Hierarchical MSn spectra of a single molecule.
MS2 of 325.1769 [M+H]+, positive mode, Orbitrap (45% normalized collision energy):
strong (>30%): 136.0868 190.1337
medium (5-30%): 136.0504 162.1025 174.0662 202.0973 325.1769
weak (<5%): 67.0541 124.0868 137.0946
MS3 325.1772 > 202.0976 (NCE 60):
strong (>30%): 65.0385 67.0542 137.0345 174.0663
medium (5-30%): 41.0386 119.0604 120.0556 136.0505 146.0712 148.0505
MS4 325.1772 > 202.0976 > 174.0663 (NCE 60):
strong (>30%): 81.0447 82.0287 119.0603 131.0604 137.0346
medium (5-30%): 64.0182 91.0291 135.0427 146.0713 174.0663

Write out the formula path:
C17H21N6O+ -(C6H9N3)-> C11H12N3O+ -(C2H4)-> C9H8N3O+
{"formula": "C17H20N6O", "smiles": "CCc1cc(N2CCC(n3c(=O)[nH]c4cccnc43)CC2)ncn1"}
